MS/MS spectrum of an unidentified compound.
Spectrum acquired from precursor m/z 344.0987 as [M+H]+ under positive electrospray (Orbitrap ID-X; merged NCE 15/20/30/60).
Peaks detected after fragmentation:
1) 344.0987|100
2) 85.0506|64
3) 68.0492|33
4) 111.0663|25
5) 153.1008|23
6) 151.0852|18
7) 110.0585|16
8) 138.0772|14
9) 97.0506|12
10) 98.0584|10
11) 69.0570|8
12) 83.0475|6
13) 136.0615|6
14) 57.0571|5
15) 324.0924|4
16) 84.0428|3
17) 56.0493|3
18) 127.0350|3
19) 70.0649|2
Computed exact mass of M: 343.0915. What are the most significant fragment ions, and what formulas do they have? 153.1008 C6H11N5+, 151.0852 C6H9N5+, 138.0772 C5H8N5+, 111.0663 C4H7N4+, 110.0585 C4H6N4+, 97.0506 C3H5N4+, 85.0506 C2H5N4+, 68.0492 C4H6N+. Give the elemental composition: C13H15F2N5O2S. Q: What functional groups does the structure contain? sulfonamide, benzene ring, piperazine. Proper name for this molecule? 1-[3-(difluoromethyl)benzenesulfonyl]-4-(1H-1,2,4-triazol-3-yl)piperazine. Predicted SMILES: O=S(=O)(c1cccc(C(F)F)c1)N1CCN(c2ncn[nH]2)CC1.
